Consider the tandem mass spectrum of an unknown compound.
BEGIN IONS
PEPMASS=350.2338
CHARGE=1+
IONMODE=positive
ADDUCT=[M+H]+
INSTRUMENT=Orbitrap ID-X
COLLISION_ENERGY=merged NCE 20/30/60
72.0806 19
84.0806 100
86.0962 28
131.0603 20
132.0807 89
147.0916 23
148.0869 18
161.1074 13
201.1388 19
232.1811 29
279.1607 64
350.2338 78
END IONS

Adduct [M+H]+ -> M = 350.2338 - 1.0073 = 349.2265 Da
My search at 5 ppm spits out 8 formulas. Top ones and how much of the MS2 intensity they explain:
C17H32FNO5 +0.2 ppm, 50%
C21H27N5 -0.4 ppm, 100%
C13H31N7O2S +1.5 ppm, 50%
C20H31NO4 +3.5 ppm, 56%
C18H28FN5O -3.6 ppm, 85%
On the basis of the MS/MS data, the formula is C21H27N5 (-0.4 ppm; 11 rings and double bonds).
Peak-by-peak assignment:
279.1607 C17H19N4+, loss of C4H9N
232.1811 C14H22N3+, loss of C7H6N2
132.0807 C9H10N+, loss of C12H18N4
86.0962 C5H12N+, loss of C16H16N4
84.0806 C5H10N+, loss of C16H18N4
Q: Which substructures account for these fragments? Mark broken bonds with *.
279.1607 *N(Cc1nc2ccccc2[nH]1)C1CCCc2cccnc21
232.1811 *CN(CCCCN)C1CCCc2cccnc21
132.0807 *C1CCCc2cccnc21
Likely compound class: Organoheterocyclic compounds > Quinolines and derivatives > Aminoquinolines and derivatives
All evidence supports C21H27N5 with the connectivity NCCCCN(Cc1nc2ccccc2[nH]1)C1CCCc2cccnc21.
